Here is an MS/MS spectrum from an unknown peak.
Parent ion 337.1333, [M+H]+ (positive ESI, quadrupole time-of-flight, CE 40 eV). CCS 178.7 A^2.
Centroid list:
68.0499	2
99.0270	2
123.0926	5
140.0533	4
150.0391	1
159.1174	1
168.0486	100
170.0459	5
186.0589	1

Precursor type [M+H]+; M(neutral) = 337.1333 - 1.0073 = 336.1260 Da.
Formula: C15H20N4O3S, +1.2 ppm, RDBE 8 (one of 64 candidates at 10 ppm).
Fragment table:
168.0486 C8H10NOS+, loss of C7H11N3O2
140.0533 C7H10NS+, loss of C8H11N3O3
Give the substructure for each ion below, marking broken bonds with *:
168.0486 *C(=O)c1csc(CC(C)C)n1
140.0533 *c1csc(CC(C)C)n1
These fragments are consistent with (3S,5R)-5-(3-methyl-1,2,4-oxadiazol-5-yl)-1-[2-(2-methylpropyl)-1,3-thiazole-4-carbonyl]pyrrolidin-3-ol, C15H20N4O3S (o1nc(C)nc1C1CC(O)CN1C(=O)c1csc(CC(C)C)n1).
